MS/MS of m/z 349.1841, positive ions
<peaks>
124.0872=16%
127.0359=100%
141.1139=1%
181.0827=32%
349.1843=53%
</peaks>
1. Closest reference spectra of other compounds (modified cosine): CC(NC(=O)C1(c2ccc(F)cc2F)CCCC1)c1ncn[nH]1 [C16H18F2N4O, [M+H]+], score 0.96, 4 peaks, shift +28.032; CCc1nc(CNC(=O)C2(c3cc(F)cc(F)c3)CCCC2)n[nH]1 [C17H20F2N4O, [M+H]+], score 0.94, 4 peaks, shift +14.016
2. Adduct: [M+H]+
3. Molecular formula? C18H22F2N4O
4. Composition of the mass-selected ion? C18H23F2N4O+
5. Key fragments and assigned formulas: 181.0827 C11H11F2+, 127.0359 C7H5F2+, 124.0872 C6H10N3+
6. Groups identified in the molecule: amide, benzene ring, aryl fluoride
7. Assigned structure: C1CCCC1(C(=O)NCCCc1ncnn1C)c1ccc(F)cc1F
8. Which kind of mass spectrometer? Bruker timsTOF Pro 2
9. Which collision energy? stepped 20/40/60 eV
10. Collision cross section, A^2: 182.8
